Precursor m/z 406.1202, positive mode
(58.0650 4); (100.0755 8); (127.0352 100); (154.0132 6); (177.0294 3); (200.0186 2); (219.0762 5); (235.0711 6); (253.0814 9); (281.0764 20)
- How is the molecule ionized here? [M+H]+
- Assigned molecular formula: C19H17F2N3O5
- RDBE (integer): 12
- What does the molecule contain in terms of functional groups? amide, lactam, benzene ring, pyridine, aryl fluoride
- Give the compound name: Cabotegravir
- Identify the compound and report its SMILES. c1(C(=O)NCc2ccc(F)cc2F)cn2c(c(O)c1=O)C(=O)N1C(C)COC1C2
- Instrument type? Orbitrap ID-X
- CE: NCE 60%
